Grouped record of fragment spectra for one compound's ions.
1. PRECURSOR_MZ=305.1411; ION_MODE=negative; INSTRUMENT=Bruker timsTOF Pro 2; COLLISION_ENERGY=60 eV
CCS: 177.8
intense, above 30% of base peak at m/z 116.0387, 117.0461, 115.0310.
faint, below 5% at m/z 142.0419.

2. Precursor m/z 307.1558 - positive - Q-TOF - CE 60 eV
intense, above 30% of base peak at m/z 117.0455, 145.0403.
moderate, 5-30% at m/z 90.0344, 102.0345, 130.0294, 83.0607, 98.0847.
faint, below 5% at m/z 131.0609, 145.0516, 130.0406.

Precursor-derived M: 306.1484 from 305.1411 as [M-H]-, 306.1485 from 307.1558 as [M+H]+.
FORMULA	C18H18N4O
FRAGMENTS	from the [M-H]- precursor, 117.0461 C7H5N2-, 116.0387 C7H4N2-, 115.0310 C7H3N2-
SMILES	O=C(Nc1ccccc1N1CCCC1)c1ccc2[nH]cnc2c1
